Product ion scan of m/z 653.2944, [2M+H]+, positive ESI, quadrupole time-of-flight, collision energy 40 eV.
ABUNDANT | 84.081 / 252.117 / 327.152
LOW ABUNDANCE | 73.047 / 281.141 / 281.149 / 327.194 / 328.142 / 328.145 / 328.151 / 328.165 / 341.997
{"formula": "C16H20F2N2O3", "rdbe": "7", "groups": "carboxylic acid; amide; secondary amine; benzene ring; pyrrolidine; aryl fluoride", "smiles": "N1(C(=O)CCc2cc(F)ccc2F)CCC(C)(NCC(=O)O)C1", "name": "2-({1-[3-(2,5-difluorophenyl)propanoyl]-3-methylpyrrolidin-3-yl}amino)acetic acid"}
